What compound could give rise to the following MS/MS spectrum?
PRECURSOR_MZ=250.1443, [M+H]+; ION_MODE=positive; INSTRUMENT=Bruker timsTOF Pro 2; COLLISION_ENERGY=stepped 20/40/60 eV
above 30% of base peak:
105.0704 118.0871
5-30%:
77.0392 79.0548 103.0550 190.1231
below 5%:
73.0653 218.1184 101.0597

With [M+H]+ as the ion type, we get M = 250.1443 - 1.0073 = 249.1370.
Note: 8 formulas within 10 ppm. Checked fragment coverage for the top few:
C14H19NO3 +2.1 ppm, 100%
C12H16FN5 -7.8 ppm, 75%
C7H16FN7O2 +8.3 ppm, 91%
Top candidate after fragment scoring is C14H19NO3 at +2.1 ppm with RDBE 6.
Peak-by-peak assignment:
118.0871 C5H12NO2+, loss of C9H8O
105.0704 C8H9+, loss of C6H11NO3
103.0550 C8H7+, loss of C6H13NO3
79.0548 C6H7+, loss of C8H13NO3
77.0392 C6H5+, loss of C8H15NO3; phenyl
What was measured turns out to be COC(=O)C(C)(C)NC(=O)Cc1ccccc1C, i.e. C14H19NO3.
